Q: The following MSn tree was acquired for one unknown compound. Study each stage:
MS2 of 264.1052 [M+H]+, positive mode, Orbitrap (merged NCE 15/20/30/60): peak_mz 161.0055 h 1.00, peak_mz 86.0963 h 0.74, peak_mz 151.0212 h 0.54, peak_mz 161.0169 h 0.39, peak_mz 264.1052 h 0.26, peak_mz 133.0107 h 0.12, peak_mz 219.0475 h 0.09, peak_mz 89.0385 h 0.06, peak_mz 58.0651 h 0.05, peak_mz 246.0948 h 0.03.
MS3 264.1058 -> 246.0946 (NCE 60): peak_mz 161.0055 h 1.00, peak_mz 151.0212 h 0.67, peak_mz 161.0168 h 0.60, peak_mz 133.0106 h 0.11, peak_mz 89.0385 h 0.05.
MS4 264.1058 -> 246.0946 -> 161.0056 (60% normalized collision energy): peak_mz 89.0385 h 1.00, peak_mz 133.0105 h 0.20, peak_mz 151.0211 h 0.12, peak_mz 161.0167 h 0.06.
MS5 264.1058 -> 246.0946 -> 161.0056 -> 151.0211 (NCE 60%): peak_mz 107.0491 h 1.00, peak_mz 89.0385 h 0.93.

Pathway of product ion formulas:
C14H18NO2S+ -(H2O)-> C14H16NOS+ -(C5H11N)-> C9H5OS+
Which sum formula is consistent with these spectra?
C14H17NO2S
Q: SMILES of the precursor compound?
CCN(CC(C)O)C(=O)c1ccc2sccc2c1
